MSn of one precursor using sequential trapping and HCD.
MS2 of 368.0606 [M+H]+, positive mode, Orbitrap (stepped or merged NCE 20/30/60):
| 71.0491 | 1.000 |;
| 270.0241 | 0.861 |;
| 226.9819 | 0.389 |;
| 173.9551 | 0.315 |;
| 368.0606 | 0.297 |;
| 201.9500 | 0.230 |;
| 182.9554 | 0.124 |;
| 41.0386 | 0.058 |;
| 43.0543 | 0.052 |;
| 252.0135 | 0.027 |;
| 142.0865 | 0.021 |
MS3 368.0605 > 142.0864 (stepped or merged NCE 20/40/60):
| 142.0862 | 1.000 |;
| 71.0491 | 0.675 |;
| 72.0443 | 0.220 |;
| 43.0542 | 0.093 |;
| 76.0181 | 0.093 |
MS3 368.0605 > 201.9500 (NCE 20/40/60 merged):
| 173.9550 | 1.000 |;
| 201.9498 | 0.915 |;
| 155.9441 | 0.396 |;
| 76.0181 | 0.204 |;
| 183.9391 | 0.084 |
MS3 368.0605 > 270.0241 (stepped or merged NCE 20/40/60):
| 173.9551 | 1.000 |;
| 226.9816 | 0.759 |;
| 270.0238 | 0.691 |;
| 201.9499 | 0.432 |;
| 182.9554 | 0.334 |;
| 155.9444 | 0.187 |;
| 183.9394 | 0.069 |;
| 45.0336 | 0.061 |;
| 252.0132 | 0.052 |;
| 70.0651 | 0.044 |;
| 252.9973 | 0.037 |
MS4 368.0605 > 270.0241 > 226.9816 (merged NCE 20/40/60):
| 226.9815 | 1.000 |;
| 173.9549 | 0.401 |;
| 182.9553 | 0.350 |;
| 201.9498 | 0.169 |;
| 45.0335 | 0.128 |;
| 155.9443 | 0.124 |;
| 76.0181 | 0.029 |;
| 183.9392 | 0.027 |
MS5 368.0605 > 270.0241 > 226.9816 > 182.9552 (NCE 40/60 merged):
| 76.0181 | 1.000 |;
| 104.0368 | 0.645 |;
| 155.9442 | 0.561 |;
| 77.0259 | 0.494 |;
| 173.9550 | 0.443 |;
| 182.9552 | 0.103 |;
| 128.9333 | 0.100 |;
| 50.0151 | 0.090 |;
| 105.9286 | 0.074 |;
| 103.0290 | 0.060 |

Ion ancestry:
C15H19BrN3O3+ -(C8H7BrN2O)-> C7H12NO2+
C15H19BrN3O3+ -(C5H6O2)-> C10H13BrN3O+ -(C2H5N)-> C8H8BrN2O+ -(C2H4O)-> C6H4BrN2+
1. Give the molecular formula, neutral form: C15H18BrN3O3
2. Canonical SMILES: O=C(c1ccc(Br)cn1)N1CCN(C(=O)C2CCCO2)CC1
